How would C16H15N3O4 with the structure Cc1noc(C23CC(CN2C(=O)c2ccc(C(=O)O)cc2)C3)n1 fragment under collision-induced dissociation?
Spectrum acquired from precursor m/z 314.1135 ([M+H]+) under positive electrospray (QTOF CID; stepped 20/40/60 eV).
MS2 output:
65.039[0.08] | 93.034[0.06] | 121.029[0.24] | 149.024[1.00] | 149.072[0.07] | 314.114[0.16]
